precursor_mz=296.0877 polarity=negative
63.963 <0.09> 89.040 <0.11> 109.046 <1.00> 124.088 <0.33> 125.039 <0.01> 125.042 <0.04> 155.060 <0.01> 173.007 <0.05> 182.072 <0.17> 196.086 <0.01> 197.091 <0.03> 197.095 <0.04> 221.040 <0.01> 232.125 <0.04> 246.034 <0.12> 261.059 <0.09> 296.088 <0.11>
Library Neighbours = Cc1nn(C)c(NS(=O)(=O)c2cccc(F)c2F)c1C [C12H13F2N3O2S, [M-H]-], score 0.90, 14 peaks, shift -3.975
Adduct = [M-H]-
Neutral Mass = 297.0947
Candidate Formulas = C13H16FN3O2S (+0.8 ppm), C11H18F2NO4P (+2.8 ppm), C16H15N3OS (+4.7 ppm), C12H21ClFNO2S (-5.3 ppm); 35 CHNOPSFCl formulas within 10 ppm
Formula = C13H16FN3O2S
Rdbe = 7
Smiles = Cc1ccc(F)c(S(=O)(=O)Nc2c(C)c(C)nn2C)c1
Instrument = Bruker timsTOF Pro 2
Collision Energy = 40 eV
Ccs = 163.9
